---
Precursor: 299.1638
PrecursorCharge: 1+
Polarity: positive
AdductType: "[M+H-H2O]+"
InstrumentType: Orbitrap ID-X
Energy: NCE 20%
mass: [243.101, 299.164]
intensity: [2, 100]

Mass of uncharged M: 316.1675. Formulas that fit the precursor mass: C19H24O4 (-1.2 ppm), C14H24F4O3 (+2.9 ppm), C20H25FS (+3.1 ppm), C12H21F5N4 (-4.9 ppm); 17 CHNOPSFCl formulas within 5 ppm. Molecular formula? C19H24O4. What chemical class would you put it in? Organic oxygen compounds > Organooxygen compounds > Carbonyl compounds. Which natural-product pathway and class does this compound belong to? Polyketides > Aromatic polyketides. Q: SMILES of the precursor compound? CCC(C)C=C(C)C=CC(=O)Cc1cc(O)c(C)c(O)c1C=O. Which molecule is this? 6-[(3E,5E,7S)-5,7-dimethyl-2-oxonona-3,5-dienyl]-2,4-dihydroxy-3-methylbenzaldehyde. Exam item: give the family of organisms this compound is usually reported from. Trichocomaceae.
